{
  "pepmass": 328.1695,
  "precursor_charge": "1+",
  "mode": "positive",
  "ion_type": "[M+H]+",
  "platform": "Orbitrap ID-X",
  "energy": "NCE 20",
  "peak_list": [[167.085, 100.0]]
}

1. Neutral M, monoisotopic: 327.1623
2. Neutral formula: C23H21NO
3. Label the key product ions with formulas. 167.085 C13H11+
4. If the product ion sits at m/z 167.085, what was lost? C10H11NO
5. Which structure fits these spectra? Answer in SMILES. N(C(=O)C1CC1c1ccccc1)C(c1ccccc1)c1ccccc1
